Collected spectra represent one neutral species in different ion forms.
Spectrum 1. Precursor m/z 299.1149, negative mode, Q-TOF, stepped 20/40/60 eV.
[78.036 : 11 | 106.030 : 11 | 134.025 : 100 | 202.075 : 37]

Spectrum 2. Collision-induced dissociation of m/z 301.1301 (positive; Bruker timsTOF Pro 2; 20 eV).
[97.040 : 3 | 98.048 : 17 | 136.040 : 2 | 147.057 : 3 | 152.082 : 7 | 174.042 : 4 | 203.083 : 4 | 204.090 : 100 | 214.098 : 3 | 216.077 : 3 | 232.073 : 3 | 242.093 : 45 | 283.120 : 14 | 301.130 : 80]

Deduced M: 300.1222 from 299.1149 as [M-H]-; 300.1228 from 301.1301 as [M+H]+.
formula	C15H16N4O3
fragments	from the [M+H]+ precursor, 283.120 C15H15N4O2+; 242.093 C13H12N3O2+; 204.090 C11H12N2O2+; 203.083 C11H11N2O2+; 98.048 C4H6N2O+
smiles	Cc1nnc(COc2ccc(NC(=O)C(C)(C)C#N)cc2)o1
